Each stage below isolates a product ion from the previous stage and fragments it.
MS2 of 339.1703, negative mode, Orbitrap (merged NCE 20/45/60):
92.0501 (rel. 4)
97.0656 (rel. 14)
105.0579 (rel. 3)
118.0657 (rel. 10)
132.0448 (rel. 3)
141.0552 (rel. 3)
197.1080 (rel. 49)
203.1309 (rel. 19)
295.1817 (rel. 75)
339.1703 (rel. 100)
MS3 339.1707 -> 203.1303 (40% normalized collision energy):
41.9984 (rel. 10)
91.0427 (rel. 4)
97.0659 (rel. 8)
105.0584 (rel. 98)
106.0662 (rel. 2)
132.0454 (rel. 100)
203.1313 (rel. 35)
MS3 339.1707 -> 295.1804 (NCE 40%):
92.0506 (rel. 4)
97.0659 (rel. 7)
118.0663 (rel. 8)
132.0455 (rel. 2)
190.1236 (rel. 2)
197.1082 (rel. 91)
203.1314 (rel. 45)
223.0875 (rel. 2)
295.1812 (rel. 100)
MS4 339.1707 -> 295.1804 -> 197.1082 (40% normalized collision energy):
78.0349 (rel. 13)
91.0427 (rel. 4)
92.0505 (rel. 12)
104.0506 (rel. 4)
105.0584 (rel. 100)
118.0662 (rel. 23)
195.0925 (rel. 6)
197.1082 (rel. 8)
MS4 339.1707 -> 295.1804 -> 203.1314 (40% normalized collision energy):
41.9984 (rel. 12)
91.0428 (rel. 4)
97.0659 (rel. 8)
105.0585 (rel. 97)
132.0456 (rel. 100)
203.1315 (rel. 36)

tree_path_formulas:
C20H23N2O3- -(C7H6NO2)-> C13H17NO-
C20H23N2O3- -(CO2)-> C19H23N2O- -(C6H10O)-> C13H13N2-
C20H23N2O3- -(CO2)-> C19H23N2O- -(C6H6N)-> C13H17NO-
1. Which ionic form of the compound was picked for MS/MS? [M-H]-
2. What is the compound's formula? C20H24N2O3
3. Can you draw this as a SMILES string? CC(C)(CC(=O)O)CC(=O)Nc1cccc(CCc2ccncc2)c1
